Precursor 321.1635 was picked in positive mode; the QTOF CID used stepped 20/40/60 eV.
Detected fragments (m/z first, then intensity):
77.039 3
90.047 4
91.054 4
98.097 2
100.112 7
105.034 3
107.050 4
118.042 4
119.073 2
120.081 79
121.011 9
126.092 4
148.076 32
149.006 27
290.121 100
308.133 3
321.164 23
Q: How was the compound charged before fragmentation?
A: [M+H]+
Q: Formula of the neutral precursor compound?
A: C17H24N2O2S
Q: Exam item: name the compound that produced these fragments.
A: N-methyl-4-({[2-(4-methylpiperidin-1-yl)-2-oxoethyl]sulfanyl}methyl)benzamide
Q: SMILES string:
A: CNC(=O)c1ccc(CSCC(=O)N2CCC(C)CC2)cc1
